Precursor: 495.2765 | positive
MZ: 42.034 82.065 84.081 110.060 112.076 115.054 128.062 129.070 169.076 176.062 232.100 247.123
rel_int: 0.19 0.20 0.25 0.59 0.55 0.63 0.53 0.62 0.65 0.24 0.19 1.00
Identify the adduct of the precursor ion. [M+H]+. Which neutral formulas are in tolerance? C15H34F4N10O4 (-1.7 ppm), C31H34N4O2 (+2.1 ppm), C26H40FN2O4P (-3.5 ppm), C18H36F2N10O2S (-3.9 ppm); 82 CHNOPSFCl formulas within 5 ppm. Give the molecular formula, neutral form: C31H34N4O2. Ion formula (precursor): C31H35N4O2+. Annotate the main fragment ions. 247.123 C17H15N2+, 169.076 C11H9N2+, 129.070 C10H9+, 112.076 C6H10NO+, 110.060 C6H8NO+. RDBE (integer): 17. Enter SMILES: CCC(=C(c1ccc(OCCNCC=CC(=O)N(C)C)cc1)c1ccc2[nH]ncc2c1)c1ccccc1. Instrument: Orbitrap ID-X, MSn scans merged into one pseudo-MS2. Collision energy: stepped or merged NCE 20/30/40/60.
